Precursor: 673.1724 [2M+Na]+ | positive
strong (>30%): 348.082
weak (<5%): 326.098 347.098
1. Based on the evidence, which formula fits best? C14H19N3O2S2
2. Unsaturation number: 7
3. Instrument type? Bruker timsTOF Pro 2
4. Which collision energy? 40 eV
5. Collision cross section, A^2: 242.2
